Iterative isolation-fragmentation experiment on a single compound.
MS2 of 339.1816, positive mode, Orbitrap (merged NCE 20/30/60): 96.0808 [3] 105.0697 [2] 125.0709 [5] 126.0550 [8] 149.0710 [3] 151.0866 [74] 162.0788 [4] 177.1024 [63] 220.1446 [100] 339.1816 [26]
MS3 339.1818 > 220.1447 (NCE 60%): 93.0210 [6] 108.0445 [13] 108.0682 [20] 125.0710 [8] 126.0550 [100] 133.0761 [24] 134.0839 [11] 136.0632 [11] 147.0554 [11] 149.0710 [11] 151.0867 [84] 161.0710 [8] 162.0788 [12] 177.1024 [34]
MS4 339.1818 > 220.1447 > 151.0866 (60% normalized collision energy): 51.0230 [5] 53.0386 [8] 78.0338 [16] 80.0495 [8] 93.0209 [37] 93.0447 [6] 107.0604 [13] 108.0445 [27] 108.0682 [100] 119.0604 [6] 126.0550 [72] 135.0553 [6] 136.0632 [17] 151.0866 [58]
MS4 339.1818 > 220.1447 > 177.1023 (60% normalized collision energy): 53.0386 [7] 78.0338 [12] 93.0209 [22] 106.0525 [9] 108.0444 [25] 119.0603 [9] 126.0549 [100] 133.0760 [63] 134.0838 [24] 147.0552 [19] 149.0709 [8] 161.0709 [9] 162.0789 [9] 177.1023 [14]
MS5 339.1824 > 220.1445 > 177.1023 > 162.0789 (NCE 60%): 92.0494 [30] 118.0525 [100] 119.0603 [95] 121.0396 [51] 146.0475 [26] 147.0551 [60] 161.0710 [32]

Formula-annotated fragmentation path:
C19H23N4O2+ -(C7H5NO)-> C12H18N3O+ -(C4H7N)-> C8H11N2O+
C19H23N4O2+ -(C7H5NO)-> C12H18N3O+ -(C2H5N)-> C10H13N2O+ -(CH3)-> C9H10N2O+
adduct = [M+H]+
formula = C19H22N4O2
name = 2-{1-[4-(4-methoxypyridin-2-yl)piperazin-1-yl]ethyl}-1,3-benzoxazole
smiles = COc1ccnc(N2CCN(C(C)c3nc4ccccc4o3)CC2)c1
